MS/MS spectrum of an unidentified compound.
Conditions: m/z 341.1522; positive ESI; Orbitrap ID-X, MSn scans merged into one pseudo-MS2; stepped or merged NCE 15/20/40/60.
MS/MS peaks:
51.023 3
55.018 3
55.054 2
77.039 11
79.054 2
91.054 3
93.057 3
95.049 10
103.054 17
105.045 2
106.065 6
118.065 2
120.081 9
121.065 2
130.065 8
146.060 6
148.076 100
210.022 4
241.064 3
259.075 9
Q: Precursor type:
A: [M+H]+
Q: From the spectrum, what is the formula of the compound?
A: C16H24N2O4S
Q: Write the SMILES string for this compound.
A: CN(C1CCCCC1)S(=O)(=O)Nc1cccc(CCC(=O)O)c1
